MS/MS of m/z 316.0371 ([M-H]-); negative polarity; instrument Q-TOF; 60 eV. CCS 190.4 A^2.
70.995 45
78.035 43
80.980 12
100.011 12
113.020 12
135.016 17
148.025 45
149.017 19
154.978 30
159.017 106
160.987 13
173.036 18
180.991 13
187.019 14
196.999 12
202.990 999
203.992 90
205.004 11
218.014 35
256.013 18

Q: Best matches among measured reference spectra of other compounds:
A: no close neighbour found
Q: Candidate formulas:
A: C12H10F3N3O2S (-0.6 ppm), C14H8FN3O5 (-1.3 ppm), C20H6F3N (-2.7 ppm), C15H9F2N3OS (+3.0 ppm), C10H18ClFNO3PS (+8.3 ppm); 73 CHNOPSFCl formulas within 10 ppm
Q: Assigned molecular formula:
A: C12H10F3N3O2S
Q: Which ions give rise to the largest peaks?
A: 159.017 C6H2F3N2-
Q: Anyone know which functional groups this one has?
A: carboxylic acid, pyrazole, thiazole, trifluoromethyl
Q: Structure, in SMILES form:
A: FC(F)(F)c1cc(C=Cc2nc(C(=O)O)c(C)s2)n(C)n1
Q: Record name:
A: 5-methyl-2-{2-[1-methyl-3-(trifluoromethyl)-1H-pyrazol-5-yl]ethenyl}-1,3-thiazole-4-carboxylic acid
